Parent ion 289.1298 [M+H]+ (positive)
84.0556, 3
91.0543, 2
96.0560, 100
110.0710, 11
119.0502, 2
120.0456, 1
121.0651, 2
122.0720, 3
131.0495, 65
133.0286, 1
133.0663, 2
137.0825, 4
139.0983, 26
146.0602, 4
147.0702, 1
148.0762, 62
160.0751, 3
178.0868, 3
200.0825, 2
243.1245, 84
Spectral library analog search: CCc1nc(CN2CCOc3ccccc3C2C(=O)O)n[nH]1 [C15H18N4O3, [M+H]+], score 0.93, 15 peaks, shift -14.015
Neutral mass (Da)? 288.1222
Based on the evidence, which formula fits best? C14H16N4O3
Main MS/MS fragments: 243.1245 C13H15N4O+, 148.0762 C9H10NO+, 146.0602 C9H8NO+, 139.0983 C6H11N4+, 137.0825 C6H9N4+, 131.0495 C9H7O+, 110.0710 C5H8N3+, 96.0560 C4H6N3+
Q: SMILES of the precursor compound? Cc1n[nH]c(CN2CCOc3ccccc3C2C(=O)O)n1
Known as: 4-[(3-methyl-1H-1,2,4-triazol-5-yl)methyl]-2,3,4,5-tetrahydro-1,4-benzoxazepine-5-carboxylic acid
Instrument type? Bruker timsTOF Pro 2
Which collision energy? 40 eV
CCS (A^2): 162.8
